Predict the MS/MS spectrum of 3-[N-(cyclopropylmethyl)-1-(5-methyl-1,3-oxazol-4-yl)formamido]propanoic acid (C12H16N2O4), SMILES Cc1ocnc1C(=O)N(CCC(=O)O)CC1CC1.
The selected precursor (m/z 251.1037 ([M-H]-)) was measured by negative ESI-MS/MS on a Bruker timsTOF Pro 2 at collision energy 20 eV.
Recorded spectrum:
over 30%:
179.083 [C9H11N2O2-]
5 to 30%:
82.031 [C4H4NO-]; 98.061 [C5H8NO-]; 151.088 [C8H11N2O-]; 251.103 [C12H15N2O4-]
CCS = 160.2
